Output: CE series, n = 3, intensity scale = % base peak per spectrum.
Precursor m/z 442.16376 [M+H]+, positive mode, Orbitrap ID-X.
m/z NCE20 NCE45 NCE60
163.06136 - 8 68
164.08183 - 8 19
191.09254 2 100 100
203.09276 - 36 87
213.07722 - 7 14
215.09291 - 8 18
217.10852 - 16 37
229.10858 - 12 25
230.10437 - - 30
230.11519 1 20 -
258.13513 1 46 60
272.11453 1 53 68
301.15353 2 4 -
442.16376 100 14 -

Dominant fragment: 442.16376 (C22H25ClN5O3+) at low energy, 191.09254 (C9H11N4O+) at high energy.
fragments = 272.11453 C13H14N5O2+; 258.13513 C13H16N5O+; 230.10437 C11H12N5O+; 229.10858 C12H13N4O+; 217.10852 C11H13N4O+; 215.09291 C11H11N4O+; 213.07722 C11H9N4O+; 203.09276 C10H11N4O+
formula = C22H24ClN5O3
smiles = CCn1c(=O)c(N2CCN(C(=O)COc3ccc(Cl)cc3C)CC2)nc2ccncc21
name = 2-{4-[2-(4-CHLORO-2-METHYLPHENOXY)ACETYL]PIPERAZIN-1-YL}-4-ETHYL-3H,4H-PYRIDO[3,4-B]PYRAZIN-3-ONE
